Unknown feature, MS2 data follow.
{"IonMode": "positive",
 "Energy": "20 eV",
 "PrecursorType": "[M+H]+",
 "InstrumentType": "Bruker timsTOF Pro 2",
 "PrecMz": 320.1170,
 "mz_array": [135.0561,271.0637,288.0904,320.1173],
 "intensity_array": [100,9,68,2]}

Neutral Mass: 319.1088
Precursor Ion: C16H19ClN3O2+
Neutral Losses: CH4O (methanol) to 288.0904
Formula: C16H18ClN3O2
Smiles: COC(CNC(=O)c1n[nH]c2c1CCC2)c1cccc(Cl)c1
Name: N-[2-(3-chlorophenyl)-2-methoxyethyl]-1H,4H,5H,6H-cyclopenta[c]pyrazole-3-carboxamide
